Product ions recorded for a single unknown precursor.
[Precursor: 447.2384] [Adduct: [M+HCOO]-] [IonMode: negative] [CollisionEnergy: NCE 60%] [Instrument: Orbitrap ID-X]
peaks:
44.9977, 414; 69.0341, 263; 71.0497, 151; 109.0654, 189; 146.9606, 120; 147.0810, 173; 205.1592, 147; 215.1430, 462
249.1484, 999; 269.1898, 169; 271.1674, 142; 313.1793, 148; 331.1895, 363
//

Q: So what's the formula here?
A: C24H34O5
Q: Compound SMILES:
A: CC(CCC(=O)O)C1CCC2C3C(=O)CC4CC(=O)CCC4(C)C3CC(=O)C12C
Q: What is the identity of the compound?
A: dehydrocholic acid
